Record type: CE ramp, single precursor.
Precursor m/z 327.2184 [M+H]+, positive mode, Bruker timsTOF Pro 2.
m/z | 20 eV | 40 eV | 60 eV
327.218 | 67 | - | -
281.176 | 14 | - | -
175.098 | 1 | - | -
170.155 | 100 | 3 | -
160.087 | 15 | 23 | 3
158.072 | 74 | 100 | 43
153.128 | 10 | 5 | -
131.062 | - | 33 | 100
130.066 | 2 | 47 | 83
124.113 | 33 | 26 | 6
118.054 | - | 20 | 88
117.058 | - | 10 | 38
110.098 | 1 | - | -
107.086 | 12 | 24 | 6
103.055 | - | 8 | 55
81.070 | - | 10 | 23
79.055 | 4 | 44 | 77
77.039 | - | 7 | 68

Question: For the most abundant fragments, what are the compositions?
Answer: 281.176 C17H21N4+; 170.155 C10H20NO+; 160.087 C9H10N3+; 158.072 C9H8N3+; 124.113 C8H14N+; 107.086 C8H11+; 103.055 C8H7+; 81.070 C6H9+
Question: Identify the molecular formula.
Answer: C19H26N4O
Question: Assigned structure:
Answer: O(CC)C1CC(NCc2c[nH]nc2-c2cccnc2)C12CCCC2
